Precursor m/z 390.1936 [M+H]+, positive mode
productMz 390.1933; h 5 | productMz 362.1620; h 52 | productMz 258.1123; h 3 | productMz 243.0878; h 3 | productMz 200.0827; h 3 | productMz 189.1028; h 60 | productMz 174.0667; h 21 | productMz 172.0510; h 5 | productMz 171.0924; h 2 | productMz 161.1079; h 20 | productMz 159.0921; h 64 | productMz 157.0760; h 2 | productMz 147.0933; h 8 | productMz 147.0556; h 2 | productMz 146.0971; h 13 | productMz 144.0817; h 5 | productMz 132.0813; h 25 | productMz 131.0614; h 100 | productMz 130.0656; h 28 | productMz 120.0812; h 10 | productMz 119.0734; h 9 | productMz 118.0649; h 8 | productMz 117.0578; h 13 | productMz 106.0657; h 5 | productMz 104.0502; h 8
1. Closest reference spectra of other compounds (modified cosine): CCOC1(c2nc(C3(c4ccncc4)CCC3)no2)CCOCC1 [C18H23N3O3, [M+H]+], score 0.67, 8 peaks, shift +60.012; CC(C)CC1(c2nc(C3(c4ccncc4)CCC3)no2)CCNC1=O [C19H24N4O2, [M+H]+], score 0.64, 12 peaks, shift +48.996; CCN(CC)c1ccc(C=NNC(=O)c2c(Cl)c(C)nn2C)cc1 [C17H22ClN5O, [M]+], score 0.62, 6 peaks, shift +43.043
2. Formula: C22H23N5O2
3. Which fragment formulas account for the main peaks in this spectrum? 362.1620 C20H20N5O2+; 189.1028 C11H13N2O+; 159.0921 C10H11N2+; 131.0614 C8H7N2+; 130.0656 C9H8N+
4. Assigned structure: O=C(c1nc(C2(c3ccncc3)CCC2)no1)N1CCN(c2ccccc2)CC1
5. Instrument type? Bruker timsTOF Pro 2
6. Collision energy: 40 eV
7. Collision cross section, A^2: 210.3
